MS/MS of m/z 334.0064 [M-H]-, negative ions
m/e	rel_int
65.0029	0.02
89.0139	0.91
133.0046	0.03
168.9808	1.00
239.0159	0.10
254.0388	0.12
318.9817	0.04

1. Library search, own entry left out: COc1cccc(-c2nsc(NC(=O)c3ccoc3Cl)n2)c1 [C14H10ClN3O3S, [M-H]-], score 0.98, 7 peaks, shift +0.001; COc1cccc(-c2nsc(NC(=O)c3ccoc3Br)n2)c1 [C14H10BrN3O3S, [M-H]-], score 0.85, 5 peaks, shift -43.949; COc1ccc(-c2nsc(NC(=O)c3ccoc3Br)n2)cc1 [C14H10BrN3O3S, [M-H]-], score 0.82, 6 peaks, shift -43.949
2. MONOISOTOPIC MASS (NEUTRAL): 335.0131
3. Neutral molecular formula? C14H10ClN3O3S
4. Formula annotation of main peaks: 318.9817 C13H6ClN3O3S-; 254.0388 C13H8N3OS-
5. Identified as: 2-chloro-N-[3-(4-methoxyphenyl)-1,2,4-thiadiazol-5-yl]furan-3-carboxamide
6. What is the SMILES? COc1ccc(-c2nsc(NC(=O)c3ccoc3Cl)n2)cc1
7. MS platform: Bruker timsTOF Pro 2
8. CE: 40 eV
9. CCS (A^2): 177.3
